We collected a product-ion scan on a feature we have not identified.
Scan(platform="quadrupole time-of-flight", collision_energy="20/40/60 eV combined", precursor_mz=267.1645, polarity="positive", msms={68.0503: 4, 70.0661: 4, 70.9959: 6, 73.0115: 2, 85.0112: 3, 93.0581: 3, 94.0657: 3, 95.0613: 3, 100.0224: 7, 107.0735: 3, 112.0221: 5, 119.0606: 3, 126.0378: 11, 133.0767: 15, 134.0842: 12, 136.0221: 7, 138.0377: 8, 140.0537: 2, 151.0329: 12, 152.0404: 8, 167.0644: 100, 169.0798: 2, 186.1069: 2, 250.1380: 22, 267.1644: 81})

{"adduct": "[M+H]+", "neutral_mass": "266.1565", "precursor_ion": "C13H23N4S+", "fragments": "250.1380 C13H20N3S+; 167.0644 C8H11N2S+; 151.0329 C7H7N2S+", "neutral_losses": "H3N (ammonia) to 250.1380", "formula": "C13H22N4S", "rdbe": "5", "groups": "primary amine, tertiary amine, aniline nitrogen, piperidine, thiazole", "smiles": "CN(c1nc(CN2CCC(N)CC2)cs1)C1CC1"}
